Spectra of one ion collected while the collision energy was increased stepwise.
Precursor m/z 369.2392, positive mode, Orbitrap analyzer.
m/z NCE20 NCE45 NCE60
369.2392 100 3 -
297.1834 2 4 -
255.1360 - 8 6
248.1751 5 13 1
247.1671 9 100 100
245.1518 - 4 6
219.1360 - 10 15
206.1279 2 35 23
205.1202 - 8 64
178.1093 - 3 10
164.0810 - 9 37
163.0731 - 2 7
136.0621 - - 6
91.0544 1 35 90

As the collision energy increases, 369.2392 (C20H29N6O+) gives way to 247.1671 (C12H19N6+) as the dominant ion.
Question: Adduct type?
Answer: [M+H]+
Question: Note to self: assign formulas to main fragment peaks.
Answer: 247.1671 C12H19N6+, 219.1360 C10H15N6+, 205.1202 C9H13N6+, 91.0544 C7H7+
Question: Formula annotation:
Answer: C20H28N6O
Question: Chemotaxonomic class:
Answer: Purines and purine derivatives
Question: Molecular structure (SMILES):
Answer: CCC(CO)Nc1nc(N(C)Cc2ccccc2)c2ncn(C(C)C)c2n1
Question: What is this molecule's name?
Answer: Aftin-4
